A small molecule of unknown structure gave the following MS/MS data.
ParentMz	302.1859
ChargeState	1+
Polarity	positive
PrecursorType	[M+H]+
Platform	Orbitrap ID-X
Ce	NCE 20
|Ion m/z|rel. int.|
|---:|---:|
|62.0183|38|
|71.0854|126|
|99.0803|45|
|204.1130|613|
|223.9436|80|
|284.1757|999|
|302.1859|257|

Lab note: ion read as [M+H]+, so M = 302.1859 - 1.0073 = 301.1786 Da.
Mass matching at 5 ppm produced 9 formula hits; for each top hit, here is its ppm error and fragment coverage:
C17H23N3O2 -1.3 ppm, 94%
C8H25FN7O2P -1.7 ppm, 94%
C9H25ClFN7O -2.3 ppm, 59%
C12H23F4N3O +3.0 ppm, 62%
C10H20FN9O +3.8 ppm, 41%
Tie-break: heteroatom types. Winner C17H23N3O2 (-1.3 ppm, RDBE 8); runner-up C8H25FN7O2P needs more element kinds.
Fragments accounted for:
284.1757 C17H22N3O+, loss of water (H2O)
204.1130 C11H14N3O+, loss of C6H10O
99.0803 C6H11O+, loss of C11H13N3O
71.0854 C5H11+, loss of C12H13N3O2
Explained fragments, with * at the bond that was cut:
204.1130 *Nc1c(C)n(C)n(-c2ccccc2)c1=O
99.0803 *C(=O)C(C)CCC
71.0854 *C(C)CCC
We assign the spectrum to N-(1,5-dimethyl-3-oxo-2-phenyl-2,3-dihydro-1H-pyrazol-4-yl)-2-methylpentanamide, formula C17H23N3O2, SMILES CCCC(C)C(=O)Nc1c(C)n(C)n(-c2ccccc2)c1=O.
